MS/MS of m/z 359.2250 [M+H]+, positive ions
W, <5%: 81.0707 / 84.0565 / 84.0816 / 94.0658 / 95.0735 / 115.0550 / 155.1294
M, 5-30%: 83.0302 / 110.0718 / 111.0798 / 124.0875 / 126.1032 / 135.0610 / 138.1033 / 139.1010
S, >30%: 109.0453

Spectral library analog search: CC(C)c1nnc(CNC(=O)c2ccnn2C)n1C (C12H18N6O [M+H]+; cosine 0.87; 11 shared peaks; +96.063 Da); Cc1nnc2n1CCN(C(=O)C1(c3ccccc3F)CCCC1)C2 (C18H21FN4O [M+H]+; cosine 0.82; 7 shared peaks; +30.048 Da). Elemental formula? C20H27FN4O. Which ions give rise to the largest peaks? 126.1032 C6H12N3+; 124.0875 C6H10N3+; 111.0798 C7H11O+; 110.0718 C5H8N3+; 109.0453 C7H6F+. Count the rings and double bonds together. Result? 9. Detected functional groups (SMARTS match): amide; benzene ring; aryl fluoride. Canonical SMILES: n1nc(C(C)C)n(C)c1CNC(=O)C1(c2ccc(F)cc2)CCCCC1. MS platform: Bruker timsTOF Pro 2. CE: 60 eV. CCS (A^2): 188.4.
